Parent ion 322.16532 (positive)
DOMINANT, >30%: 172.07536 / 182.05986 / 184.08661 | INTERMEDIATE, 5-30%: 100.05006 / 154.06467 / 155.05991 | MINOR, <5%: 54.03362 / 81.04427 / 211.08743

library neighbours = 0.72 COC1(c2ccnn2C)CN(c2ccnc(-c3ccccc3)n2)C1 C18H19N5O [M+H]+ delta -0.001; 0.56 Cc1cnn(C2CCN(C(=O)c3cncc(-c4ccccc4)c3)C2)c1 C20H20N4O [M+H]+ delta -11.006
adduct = [M+H]+
candidate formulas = C18H27NS2 (-1.4 ppm), C18H19N5O (-2.9 ppm), C10H21ClFN9 (-3.7 ppm); 13 CHNOPSFCl formulas within 5 ppm
formula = C18H19N5O
fragments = 182.05986 C12H8NO+, 154.06467 C11H8N+, 81.04427 C4H5N2+
smiles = c1(C(=O)NCc2ncnn2C(C)C)cncc(-c2ccccc2)c1
instrument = Orbitrap ID-X
collision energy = 45% (normalized)
